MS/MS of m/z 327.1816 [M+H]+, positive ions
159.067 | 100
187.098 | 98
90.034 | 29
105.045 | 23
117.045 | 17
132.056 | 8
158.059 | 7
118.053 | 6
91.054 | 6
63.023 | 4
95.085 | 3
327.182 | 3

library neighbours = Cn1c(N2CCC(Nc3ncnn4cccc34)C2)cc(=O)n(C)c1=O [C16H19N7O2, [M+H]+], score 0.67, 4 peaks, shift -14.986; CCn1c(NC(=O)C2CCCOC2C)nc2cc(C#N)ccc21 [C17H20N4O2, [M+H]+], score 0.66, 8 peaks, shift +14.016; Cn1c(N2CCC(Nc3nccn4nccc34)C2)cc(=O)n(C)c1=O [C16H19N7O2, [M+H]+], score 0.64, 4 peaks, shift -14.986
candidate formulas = C18H22N4O2 (+0.1 ppm), C15H31FO2S2 (-1.9 ppm), C10H26N6O4S (+2.1 ppm); 18 CHNOPSFCl formulas within 5 ppm
formula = C18H22N4O2
precursor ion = C18H23N4O2+
fragments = 187.098 C10H11N4+, 159.067 C8H7N4+, 158.059 C8H6N4+, 91.054 C7H7+, 63.023 C5H3+
smiles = CCn1c(NC(=O)CCC2CCOCC2)nc2cc(C#N)ccc21
instrument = Orbitrap ID-X, MSn scans merged into one pseudo-MS2
collision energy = stepped or merged NCE 20/30/40/60
